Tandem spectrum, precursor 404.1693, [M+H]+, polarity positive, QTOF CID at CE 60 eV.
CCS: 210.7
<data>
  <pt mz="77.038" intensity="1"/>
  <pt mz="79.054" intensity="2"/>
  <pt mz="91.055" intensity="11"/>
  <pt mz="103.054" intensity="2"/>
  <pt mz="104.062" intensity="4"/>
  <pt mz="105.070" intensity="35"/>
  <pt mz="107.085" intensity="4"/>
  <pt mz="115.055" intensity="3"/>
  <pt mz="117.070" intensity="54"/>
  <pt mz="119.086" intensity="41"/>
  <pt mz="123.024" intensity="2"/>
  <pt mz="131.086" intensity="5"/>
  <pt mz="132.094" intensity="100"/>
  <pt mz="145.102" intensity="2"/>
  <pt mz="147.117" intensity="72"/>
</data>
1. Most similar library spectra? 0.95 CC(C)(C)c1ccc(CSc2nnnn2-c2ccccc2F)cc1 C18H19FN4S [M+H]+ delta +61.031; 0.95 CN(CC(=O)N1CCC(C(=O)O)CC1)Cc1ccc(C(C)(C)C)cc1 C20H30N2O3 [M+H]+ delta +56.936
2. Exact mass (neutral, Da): 403.1617
3. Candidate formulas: C22H26FNO3S (+0.7 ppm), C17H27ClFN5OS (+2.8 ppm), C16H35Cl2N3S2 (-7.2 ppm); 113 CHNOPSFCl formulas within 10 ppm
4. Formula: C22H26FNO3S
5. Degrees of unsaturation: 10
6. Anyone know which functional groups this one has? amide, sulfone, benzene ring, aryl fluoride
7. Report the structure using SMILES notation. CC(C)(C)c1ccc(CN(C(=O)c2ccccc2F)C2CCS(=O)(=O)C2)cc1
